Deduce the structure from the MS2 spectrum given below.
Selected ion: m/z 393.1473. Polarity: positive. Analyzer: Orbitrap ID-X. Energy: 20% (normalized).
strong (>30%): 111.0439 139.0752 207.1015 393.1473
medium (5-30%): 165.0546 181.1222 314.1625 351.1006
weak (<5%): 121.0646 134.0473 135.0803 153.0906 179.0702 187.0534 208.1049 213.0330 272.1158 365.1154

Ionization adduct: [M+H]+
Ion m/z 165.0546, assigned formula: C9H9O3+
Molecular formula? C19H24N2O5S
Which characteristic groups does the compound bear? amide; aniline nitrogen; sulfonamide; benzene ring
Output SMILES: CCCOc1ccc(C(=O)Nc2cccc(NS(C)(=O)=O)c2)cc1OCC
